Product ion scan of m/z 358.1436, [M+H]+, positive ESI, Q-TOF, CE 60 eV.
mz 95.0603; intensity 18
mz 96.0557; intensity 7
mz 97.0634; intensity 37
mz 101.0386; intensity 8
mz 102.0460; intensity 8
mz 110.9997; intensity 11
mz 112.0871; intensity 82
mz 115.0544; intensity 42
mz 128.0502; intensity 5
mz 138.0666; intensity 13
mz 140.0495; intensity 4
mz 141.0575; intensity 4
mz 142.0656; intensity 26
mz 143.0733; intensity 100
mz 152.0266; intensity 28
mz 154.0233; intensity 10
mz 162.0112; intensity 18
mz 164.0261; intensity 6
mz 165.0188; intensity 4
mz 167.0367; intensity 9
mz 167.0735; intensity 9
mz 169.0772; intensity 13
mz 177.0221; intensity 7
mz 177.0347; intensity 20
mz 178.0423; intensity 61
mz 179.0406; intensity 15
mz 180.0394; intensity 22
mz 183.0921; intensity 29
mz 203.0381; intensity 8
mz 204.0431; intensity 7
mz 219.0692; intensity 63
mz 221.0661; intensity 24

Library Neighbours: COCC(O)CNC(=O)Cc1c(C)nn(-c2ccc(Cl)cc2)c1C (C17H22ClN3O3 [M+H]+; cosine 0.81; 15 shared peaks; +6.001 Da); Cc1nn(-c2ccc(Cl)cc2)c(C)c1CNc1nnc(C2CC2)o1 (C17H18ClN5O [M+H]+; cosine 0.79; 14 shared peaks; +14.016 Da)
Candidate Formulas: C18H20ClN5O (+1.9 ppm), C19H15N7O (+7.0 ppm), C10H21F2N7O3S (-8.8 ppm); 72 CHNOPSFCl formulas within 10 ppm
Formula: C18H20ClN5O
Fragments: 219.0692 C12H12ClN2+, 183.0921 C12H11N2+, 138.0666 C6H8N3O+, 112.0871 C5H10N3+, 95.0603 C5H7N2+
Name: 2-[1-(4-chlorophenyl)-3,5-dimethyl-1H-pyrazol-4-yl]-N-(1,3-dimethyl-1H-pyrazol-5-yl)acetamide
Smiles: c1cc(-n2nc(C)c(CC(=O)Nc3cc(C)nn3C)c2C)ccc1Cl
